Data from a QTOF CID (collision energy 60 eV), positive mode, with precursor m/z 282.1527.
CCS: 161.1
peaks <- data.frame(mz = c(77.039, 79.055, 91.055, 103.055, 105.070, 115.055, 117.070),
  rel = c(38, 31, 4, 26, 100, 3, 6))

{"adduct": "[M+H]+", "formula": "C15H23NO2S", "smiles": "Cc1ccccc1CCCN1CCS(=O)(=O)CC1C"}
